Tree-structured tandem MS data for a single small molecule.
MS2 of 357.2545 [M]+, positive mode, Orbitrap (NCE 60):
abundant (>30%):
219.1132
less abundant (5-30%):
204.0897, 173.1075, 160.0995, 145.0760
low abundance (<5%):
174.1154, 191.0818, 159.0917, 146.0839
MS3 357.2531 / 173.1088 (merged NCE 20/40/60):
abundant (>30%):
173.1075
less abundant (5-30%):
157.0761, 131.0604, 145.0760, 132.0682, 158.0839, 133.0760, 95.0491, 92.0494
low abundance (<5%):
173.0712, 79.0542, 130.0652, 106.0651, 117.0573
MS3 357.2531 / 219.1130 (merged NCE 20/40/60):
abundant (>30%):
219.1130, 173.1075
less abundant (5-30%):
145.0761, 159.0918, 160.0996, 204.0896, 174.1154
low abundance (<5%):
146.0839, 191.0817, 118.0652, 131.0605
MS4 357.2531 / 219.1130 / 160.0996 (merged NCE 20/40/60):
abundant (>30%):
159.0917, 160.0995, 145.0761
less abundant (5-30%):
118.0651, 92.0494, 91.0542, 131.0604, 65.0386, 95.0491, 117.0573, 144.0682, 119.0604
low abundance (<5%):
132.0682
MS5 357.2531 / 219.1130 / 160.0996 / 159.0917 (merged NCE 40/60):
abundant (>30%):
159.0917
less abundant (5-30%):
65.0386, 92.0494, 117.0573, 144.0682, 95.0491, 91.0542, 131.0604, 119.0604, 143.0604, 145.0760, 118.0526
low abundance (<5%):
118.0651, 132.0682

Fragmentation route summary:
C22H33N2O2+, minus C10H18 gives C12H15N2O2+, minus C2H3O2 gives C10H12N2+, minus H gives C10H11N2+
{"formula": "C22H33N2O2+", "smiles": "CCc1n(CC(=O)OC2CC(C)CCC2C(C)C)c2ccccc2[n+]1C"}
